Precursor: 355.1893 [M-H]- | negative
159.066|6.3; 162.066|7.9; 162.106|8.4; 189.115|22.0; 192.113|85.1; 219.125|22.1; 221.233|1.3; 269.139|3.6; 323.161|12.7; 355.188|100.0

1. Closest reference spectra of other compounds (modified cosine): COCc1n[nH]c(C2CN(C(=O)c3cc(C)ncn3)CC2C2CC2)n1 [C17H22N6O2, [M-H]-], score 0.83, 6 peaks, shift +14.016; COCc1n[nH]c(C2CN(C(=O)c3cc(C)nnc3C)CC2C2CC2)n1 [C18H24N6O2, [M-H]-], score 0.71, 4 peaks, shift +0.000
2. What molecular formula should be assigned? C18H24N6O2
3. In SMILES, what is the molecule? COCc1n[nH]c(C2CN(C(=O)c3cc(C)nc(C)n3)CC2C2CC2)n1
4. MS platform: Bruker timsTOF Pro 2
5. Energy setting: 40 eV
6. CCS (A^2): 202.7
